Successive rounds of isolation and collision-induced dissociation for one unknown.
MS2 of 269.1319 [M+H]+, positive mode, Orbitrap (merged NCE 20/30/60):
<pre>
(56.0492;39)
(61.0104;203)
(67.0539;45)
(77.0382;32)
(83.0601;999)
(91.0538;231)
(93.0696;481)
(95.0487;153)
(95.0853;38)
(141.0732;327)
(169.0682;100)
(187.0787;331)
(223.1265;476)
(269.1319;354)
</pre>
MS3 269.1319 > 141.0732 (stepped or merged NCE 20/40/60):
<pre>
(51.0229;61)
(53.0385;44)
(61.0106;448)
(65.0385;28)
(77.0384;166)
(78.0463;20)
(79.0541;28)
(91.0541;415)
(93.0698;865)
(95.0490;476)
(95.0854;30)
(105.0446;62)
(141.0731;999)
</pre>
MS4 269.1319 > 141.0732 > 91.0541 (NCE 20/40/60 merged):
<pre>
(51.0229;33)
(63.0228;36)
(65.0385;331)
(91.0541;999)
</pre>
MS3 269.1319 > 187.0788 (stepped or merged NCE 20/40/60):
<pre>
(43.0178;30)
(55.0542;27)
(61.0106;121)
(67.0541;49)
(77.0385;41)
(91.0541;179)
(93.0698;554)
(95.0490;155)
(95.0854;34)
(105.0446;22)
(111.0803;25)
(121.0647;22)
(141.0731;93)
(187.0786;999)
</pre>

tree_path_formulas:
C13H21N2O2S+ -(C5H8N2O2)-> C8H13S+ -(CH6S)-> C7H7+
C13H21N2O2S+ -(C4H6N2)-> C9H15O2S+
1. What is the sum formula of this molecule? C13H20N2O2S
2. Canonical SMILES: CSCC1CCC(C(=O)O)(n2cc(C)cn2)CC1
